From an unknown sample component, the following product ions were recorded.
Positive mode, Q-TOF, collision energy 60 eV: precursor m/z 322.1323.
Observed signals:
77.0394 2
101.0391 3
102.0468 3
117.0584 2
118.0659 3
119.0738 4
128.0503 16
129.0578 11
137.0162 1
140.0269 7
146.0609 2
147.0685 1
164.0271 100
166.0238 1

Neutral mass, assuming [M+H]+: 322.1323 - 1.0073 = 321.1250 Da.
45 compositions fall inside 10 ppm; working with C16H20ClN3O2 (+1.9 ppm; RDBE 8).
Fragments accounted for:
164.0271 C9H7ClN+, loss of C7H14N2O2
140.0269 C7H7ClN+, loss of C9H14N2O2
129.0578 C9H7N+, loss of C7H14ClN2O2
128.0503 C9H6N+, loss of C7H15ClN2O2
119.0738 C8H9N+, loss of C8H12ClN2O2
Interpreted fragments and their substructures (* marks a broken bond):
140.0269 *CNc1ccc(Cl)cc1*
119.0738 *c1ccc(NCC)c(*)c1
Conclusion: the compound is CCNc1ccc(Cl)cc1C(=O)N1CCN(C2CC2)C(=O)C1, formula C16H20ClN3O2.
